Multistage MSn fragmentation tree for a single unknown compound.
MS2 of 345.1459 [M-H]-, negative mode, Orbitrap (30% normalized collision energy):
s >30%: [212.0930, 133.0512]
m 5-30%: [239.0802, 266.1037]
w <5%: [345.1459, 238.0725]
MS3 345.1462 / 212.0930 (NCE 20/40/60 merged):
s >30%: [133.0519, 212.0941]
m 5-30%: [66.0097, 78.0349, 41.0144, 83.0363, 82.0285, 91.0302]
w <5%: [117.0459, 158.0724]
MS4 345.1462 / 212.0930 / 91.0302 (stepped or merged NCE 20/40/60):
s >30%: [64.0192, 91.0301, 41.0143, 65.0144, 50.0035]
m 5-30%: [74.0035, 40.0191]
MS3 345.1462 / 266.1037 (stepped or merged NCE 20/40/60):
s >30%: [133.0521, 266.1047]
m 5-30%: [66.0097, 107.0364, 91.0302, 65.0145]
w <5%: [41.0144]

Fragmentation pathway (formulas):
C19H17N6O-, minus C8H7NO gives C11H10N5-
C19H17N6O-, minus C5H5N gives C14H12N5O-
Elemental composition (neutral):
C19H18N6O
Q: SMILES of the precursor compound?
CC1=C(C(=O)Nc2ccccc2C)C(c2cccnc2)n2ncnc2N1
